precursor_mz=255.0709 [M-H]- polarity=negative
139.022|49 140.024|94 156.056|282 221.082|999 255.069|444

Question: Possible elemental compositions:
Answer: C13H12N4S (-0.4 ppm), C12H14ClFN2O (+1.2 ppm), C10H19ClFO2P (-5.3 ppm); 24 CHNOPSFCl formulas within 10 ppm
Question: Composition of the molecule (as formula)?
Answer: C13H12N4S
Question: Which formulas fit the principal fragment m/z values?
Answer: 139.022 C5H5N3S-
Question: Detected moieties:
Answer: nitrile; thioether; benzene ring; pyrimidine
Question: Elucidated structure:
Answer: N#Cc1cccc(CSc2nc(C)cc(N)n2)c1
Question: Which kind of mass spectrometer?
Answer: Bruker timsTOF Pro 2
Question: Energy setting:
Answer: 20 eV
Question: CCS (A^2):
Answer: 161.6
